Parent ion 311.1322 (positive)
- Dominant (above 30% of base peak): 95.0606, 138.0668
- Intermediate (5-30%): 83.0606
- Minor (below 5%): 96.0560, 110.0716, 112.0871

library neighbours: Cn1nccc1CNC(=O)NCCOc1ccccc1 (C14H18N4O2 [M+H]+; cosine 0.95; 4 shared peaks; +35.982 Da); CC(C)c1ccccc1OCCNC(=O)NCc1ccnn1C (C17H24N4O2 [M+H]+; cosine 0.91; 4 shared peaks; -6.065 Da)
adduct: [M+H]+
neutral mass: 310.1241
candidate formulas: C14H16F2N4O2 (+2.6 ppm), C20H14N4 (+9.9 ppm), C12H24FN2O2PS (-10.0 ppm); 37 CHNOPSFCl formulas within 10 ppm
formula: C14H16F2N4O2
groups: urea; benzene ring; pyrazole; aryl fluoride
smiles: Cn1cc(CNC(=O)NCCOc2ccc(F)c(F)c2)cn1
name: 1-[2-(3,4-difluorophenoxy)ethyl]-3-[(1-methyl-1H-pyrazol-4-yl)methyl]urea
instrument: Bruker timsTOF Pro 2
collision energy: 40 eV
ccs: 160.8
